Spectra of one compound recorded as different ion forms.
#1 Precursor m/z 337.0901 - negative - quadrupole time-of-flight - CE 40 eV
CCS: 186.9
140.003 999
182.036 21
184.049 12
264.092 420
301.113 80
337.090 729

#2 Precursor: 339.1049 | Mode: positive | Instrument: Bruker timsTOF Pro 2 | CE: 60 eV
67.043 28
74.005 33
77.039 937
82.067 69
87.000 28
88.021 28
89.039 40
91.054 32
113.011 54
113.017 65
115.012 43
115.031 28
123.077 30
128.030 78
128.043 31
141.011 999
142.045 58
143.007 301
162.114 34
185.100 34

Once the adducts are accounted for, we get 338.0974 from 337.0901 as [M-H]-, 338.0976 from 339.1049 as [M+H]+.
FORMULA: C15H19ClN4OS
FRAGMENTS: from the [M+H]+ precursor, 91.054 C7H7+; 89.039 C7H5+
SMILES: Cc1nsc(N2CCCN(Cc3cc(O)cc(Cl)c3)CC2)n1
